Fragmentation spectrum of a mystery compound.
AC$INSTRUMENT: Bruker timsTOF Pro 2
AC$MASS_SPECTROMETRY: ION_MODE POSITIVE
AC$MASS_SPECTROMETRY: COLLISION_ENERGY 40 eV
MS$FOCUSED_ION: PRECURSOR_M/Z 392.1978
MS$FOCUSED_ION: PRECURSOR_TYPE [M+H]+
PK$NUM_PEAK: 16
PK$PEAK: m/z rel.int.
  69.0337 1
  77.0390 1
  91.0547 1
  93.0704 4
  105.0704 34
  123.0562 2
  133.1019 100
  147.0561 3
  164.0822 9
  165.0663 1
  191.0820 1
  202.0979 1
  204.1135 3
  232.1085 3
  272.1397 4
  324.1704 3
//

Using [M+H]+, the arithmetic 392.1978 - 1.0073 gives 391.1905 Da for M.
Filtering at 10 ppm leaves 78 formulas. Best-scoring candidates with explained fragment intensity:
C14H27FN7O3P +2.1 ppm, 100%
C23H25N3O3 +2.4 ppm, 100%
C14H30N7O2PS -3.6 ppm, 100%
C19H29F3NO2P +4.4 ppm, 100%
C18H26ClN7O +4.6 ppm, 100%
Fragment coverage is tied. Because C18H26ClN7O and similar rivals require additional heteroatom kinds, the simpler C23H25N3O3 is chosen (+2.4 ppm; RDBE 13).
Fragment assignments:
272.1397 C15H18N3O2+, loss of C8H8O
204.1135 C11H14N3O+, loss of C12H12O2
164.0822 C8H10N3O+, loss of C15H16O2
133.1019 C10H13+, loss of C13H13N3O3
93.0704 C7H9+, loss of C16H17N3O3
Observed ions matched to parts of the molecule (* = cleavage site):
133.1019 *C(C)(C)c1ccc(C)cc1
93.0704 *c1ccc(C)cc1
The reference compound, Cc1ccc(C(C)(C)C(=O)Nc2ccc(OCc3noc(C4CC4)n3)cc2)cc1, has the formula C23H25N3O3.
